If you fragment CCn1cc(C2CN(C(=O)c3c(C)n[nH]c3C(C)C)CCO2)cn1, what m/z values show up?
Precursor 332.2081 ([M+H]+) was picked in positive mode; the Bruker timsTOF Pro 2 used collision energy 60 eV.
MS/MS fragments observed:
over 30%:
83.0611 [C4H7N2+],95.0247 [C4H3N2O+],95.0611 [C5H7N2+],123.0558 [C6H7N2O+],123.0921 [C7H11N2+],133.0764 [C8H9N2+],135.0559 [C7H7N2O+],136.0635,151.0871 [C8H11N2O+]
5 to 30%:
80.0504 [C5H6N+],81.0455 [C4H5N2+],92.0500 [C6H6N+],107.0609 [C6H7N2+],108.0689 [C6H8N2+],109.0404 [C5H5N2O+],109.0763 [C6H9N2+]
CCS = 182.6
